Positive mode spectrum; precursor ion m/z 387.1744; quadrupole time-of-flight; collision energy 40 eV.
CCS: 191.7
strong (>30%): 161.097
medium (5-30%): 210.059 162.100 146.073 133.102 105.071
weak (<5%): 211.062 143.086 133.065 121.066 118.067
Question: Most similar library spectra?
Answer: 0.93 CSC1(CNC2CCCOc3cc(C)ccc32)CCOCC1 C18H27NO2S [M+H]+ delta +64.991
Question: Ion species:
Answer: [M+H]+
Question: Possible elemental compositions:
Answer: C21H26N2O3S (+1.8 ppm), C17H22N8OS (+8.8 ppm), C10H24ClFN10O3 (-8.8 ppm), C18H36Cl2S2 (+9.3 ppm); 100 CHNOPSFCl formulas within 10 ppm
Question: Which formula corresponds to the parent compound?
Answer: C21H26N2O3S
Question: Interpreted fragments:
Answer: 210.059 C10H12NO2S+, 161.097 C11H13O+, 146.073 C10H10O+, 133.102 C10H13+, 121.066 C8H9O+, 105.071 C8H9+
Question: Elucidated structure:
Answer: Cc1ccc2c(c1)OCCCC2NCc1cccc(N2CCCS2(=O)=O)c1
